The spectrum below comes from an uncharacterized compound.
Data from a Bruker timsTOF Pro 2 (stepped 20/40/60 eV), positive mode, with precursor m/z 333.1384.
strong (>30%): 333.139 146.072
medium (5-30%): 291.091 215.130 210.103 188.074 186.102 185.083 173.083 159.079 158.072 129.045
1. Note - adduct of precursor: [M+H]+
2. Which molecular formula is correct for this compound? C16H20N4O2S
3. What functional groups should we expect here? tertiary amine; aniline nitrogen; benzene ring; pyrimidine
4. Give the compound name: 3-{[(4-aminoquinazolin-2-yl)methyl](prop-2-en-1-yl)amino}-1lambda6-thiolane-1,1-dione
5. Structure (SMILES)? C=CCN(Cc1nc(N)c2ccccc2n1)C1CCS(=O)(=O)C1
